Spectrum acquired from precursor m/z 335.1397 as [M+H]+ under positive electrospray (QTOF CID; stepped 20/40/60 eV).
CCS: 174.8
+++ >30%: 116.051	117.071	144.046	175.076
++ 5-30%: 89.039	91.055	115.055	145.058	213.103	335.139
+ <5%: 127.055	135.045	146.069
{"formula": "C20H18N2O3", "precursor_ion": "C20H19N2O3+", "fragments": "213.103 C13H13N2O+; 175.076 C11H11O2+; 144.046 C9H6NO+; 117.071 C9H9+; 116.051 C8H6N+; 115.055 C9H7+; 91.055 C7H7+; 89.039 C7H5+", "diagnostic_ions": "91.055 = benzyl/tropylium", "smiles": "C1CCN(C(=O)c2cccc(CC#N)c2)C1c1ccc2c(c1)OCO2", "name": "2-{3-[2-(1,3-dioxaindan-5-yl)pyrrolidine-1-carbonyl]phenyl}acetonitrile"}
